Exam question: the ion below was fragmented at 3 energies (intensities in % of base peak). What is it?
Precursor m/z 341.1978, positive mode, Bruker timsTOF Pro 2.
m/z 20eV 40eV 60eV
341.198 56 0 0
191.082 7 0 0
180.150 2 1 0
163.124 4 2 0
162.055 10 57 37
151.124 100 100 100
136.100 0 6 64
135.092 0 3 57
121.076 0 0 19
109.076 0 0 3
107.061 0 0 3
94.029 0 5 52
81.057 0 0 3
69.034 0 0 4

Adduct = [M+H]+
Fragments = 162.055 C9H8NO2+, 151.124 C9H15N2+, 136.100 C8H12N2+, 135.092 C8H11N2+, 121.076 C7H9N2+, 94.029 C5H4NO+
Formula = C19H24N4O2
Smiles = Cc1oc(-c2ccco2)nc1CN1CCc2c(nc(C(C)C)n2C)C1
